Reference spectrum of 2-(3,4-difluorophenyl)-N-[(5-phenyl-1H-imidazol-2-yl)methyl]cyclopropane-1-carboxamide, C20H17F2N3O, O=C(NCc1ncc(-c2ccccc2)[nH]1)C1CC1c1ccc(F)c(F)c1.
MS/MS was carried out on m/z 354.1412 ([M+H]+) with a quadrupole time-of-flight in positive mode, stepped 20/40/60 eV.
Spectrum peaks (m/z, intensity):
strong (>30%): 157.077 354.142
medium (5-30%): 103.055 130.065 133.045 153.051 163.036 174.103 181.046
weak (<5%): 104.052 127.036 145.076
